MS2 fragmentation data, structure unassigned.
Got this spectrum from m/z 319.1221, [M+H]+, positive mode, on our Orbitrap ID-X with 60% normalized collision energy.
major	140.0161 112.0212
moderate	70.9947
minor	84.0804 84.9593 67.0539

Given [M+H]+, one obtains M = 319.1221 - 1.0073 = 318.1148 Da.
Q: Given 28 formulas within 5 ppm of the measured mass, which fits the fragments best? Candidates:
C15H18N4O2S -0.7 ppm, 99%
C10H19ClN8S +2.0 ppm, 40%
C12H19FN4O3S -4.3 ppm, 99%
Equal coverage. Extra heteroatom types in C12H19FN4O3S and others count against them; C15H18N4O2S stands (-0.7 ppm, RDBE 9).
Identify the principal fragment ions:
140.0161 C6H6NOS+, loss of C9H13N3O
112.0212 C5H6NS+, loss of C10H13N3O2
Fragments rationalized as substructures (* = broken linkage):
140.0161 *C(=O)c1sc(C)nc1C
112.0212 *c1sc(C)nc1C
The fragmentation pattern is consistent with Cc1nc(C)c(C(=O)N2CCCC(Oc3cccnn3)C2)s1, formula C15H18N4O2S.
